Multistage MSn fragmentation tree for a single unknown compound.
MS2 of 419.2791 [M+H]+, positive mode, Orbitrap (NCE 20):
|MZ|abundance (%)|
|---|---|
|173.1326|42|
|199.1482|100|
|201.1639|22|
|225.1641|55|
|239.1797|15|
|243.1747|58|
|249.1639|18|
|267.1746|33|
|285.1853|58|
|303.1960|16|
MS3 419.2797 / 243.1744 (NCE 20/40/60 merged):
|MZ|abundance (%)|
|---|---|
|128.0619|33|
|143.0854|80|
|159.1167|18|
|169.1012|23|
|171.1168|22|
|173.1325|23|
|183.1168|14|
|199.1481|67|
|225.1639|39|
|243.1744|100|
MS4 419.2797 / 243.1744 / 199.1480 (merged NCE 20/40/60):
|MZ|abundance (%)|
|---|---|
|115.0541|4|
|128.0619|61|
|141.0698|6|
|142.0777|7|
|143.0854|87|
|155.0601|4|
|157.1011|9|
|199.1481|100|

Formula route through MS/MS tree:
C25H39O5+, minus C8H16O4 gives C17H23O+, minus C2H4O gives C15H19+
Q: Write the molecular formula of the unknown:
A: C25H38O5
Q: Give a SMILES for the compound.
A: CCC(C)(C)C(=O)OC1CC(C)C=C2C=CC(C)C(CCC3CC(O)CC(=O)O3)C21
Q: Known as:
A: simvastatin
Q: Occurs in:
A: Neosartorya udagawae, Aspergillus udagawae
